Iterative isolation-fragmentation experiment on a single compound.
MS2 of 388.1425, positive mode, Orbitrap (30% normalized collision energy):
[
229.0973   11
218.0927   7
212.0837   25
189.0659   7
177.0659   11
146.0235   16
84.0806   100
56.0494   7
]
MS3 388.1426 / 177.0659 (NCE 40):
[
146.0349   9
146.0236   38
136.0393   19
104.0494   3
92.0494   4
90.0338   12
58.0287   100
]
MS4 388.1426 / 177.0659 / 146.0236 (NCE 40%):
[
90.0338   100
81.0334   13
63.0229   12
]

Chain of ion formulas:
C20H23ClN3O3+, minus C11H14ClNO gives C9H9N2O2+, minus CH5N gives C8H4NO2+
adduct	[M+H]+
formula	C20H22ClN3O3
smiles	CNC(=O)c1cccc(NC(=O)N2CCC(Oc3ccccc3Cl)CC2)c1
